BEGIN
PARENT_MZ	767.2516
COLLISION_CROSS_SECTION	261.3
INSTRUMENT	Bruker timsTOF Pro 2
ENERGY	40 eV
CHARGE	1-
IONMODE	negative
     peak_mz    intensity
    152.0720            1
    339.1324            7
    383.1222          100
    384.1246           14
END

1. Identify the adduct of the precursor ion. [2M-H]-
2. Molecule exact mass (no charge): 384.1297
3. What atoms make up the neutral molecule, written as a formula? C18H19F3N2O4
4. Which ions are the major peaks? 383.1222 C18H18F3N2O4-, 339.1324 C17H18F3N2O2-
5. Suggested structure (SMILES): c1cc(C(F)(F)F)ccc1C1C(C(=O)N2CCC(C(=O)O)C2)CC(=O)N1C
